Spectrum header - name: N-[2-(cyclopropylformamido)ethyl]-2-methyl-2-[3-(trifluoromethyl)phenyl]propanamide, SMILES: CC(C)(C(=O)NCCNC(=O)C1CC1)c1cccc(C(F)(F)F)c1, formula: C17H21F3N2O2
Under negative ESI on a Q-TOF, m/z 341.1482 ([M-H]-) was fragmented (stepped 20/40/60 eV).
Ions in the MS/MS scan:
peakList <- data.frame(Mz = c(153.067, 167.068, 187.074, 341.150),
  h = c(237, 69, 999, 558),
  annotation = c("C7H9N2O2-", "C10H9F2-", "C10H10F3-", "C17H20F3N2O2-"))
CCS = 180.4
